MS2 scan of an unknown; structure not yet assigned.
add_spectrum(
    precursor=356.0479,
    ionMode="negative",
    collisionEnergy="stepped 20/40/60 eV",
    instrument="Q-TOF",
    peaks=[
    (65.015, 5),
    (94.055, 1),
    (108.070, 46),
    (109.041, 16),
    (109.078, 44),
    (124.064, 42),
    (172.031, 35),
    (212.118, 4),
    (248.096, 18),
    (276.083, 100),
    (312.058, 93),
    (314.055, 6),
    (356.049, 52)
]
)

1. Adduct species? [M-H]-
2. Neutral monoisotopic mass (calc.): 357.0550
3. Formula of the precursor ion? C14H15ClN3O4S-
4. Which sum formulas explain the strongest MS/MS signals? 312.058 C13H15ClN3O2S-, 276.083 C13H14N3O2S-, 109.078 C6H9N2-, 108.070 C6H8N2-, 65.015 C3HN2-
5. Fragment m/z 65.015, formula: C3HN2-
6. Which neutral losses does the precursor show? CO2 (carbon dioxide) to 312.058
7. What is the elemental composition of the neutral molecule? C14H16ClN3O4S
8. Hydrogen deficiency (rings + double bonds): 8
9. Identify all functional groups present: carboxylic acid, aniline nitrogen, sulfonamide, benzene ring, imidazole, aryl chloride
10. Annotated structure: Cc1cc(Cl)c(C(=O)O)cc1NS(=O)(=O)c1c[nH]c(C(C)C)n1
